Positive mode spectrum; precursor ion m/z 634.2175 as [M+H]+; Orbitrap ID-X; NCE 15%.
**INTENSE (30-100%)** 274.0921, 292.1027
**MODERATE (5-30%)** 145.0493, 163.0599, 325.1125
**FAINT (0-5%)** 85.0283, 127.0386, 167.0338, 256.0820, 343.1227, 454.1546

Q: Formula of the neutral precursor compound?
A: C23H39NO19
Q: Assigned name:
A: 3'-Sialyllactose
Q: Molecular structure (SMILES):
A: CC(=O)NC1C(O)CC(OC2C(O)C(CO)OC(OC(C(O)CO)C(O)C(O)C=O)C2O)(C(=O)O)OC1C(O)C(O)CO
